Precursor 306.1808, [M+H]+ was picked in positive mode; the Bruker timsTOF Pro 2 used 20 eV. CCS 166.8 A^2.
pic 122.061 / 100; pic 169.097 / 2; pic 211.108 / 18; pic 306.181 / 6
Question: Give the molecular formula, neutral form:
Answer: C16H23N3O3
Question: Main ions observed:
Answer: 211.108 C10H15N2O3+, 122.061 C7H8NO+
Question: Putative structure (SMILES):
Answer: CC(=O)N1CCOC2CCN(C(=O)c3c(C)ccn3C)CC21
